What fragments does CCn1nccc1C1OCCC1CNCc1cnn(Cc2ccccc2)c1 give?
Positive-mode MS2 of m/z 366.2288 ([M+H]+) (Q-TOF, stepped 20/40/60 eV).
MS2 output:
W (below 5%):
167.1183 [C9H15N2O+]	257.1649	267.1604
M (5-30%):
337.2024 [C20H25N4O+]	366.2285 [C21H28N5O+]
S (above 30% of base peak):
91.0545 [C7H7+]	171.0923 [C11H11N2+]
